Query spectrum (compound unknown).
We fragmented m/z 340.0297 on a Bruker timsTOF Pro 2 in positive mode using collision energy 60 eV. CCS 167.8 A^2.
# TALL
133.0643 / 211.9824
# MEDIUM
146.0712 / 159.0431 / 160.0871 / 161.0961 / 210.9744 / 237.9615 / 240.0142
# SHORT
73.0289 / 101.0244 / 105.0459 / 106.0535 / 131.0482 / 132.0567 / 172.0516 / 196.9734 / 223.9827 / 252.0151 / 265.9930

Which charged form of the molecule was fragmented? [M+H]+. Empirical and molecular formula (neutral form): C13H14BrN3O3. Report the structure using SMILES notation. CCn1c(NC(=O)CCC(=O)O)nc2ccc(Br)cc21. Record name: 3-[(6-bromo-1-ethyl-1H-1,3-benzodiazol-2-yl)carbamoyl]propanoic acid.
